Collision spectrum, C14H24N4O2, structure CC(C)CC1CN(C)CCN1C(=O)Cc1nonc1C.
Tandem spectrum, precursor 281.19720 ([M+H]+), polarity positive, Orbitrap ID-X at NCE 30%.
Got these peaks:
(55.05425,3%) [C4H7+]
(83.08549,4%) [C6H11+]
(111.05528,16%) [C5H7N2O+]
(114.12771,18%) [C7H16N+]
(125.07094,3%) [C6H9N2O+]
(154.09754,3%) [C7H12N3O+]
(157.16991,44%) [C9H21N2+]
(168.07688,9%) [C7H10N3O2+]
(224.17582,100%) [C12H22N3O+]
(240.17094,4%) [C12H22N3O2+]
(281.19752,11%) [C14H25N4O2+]
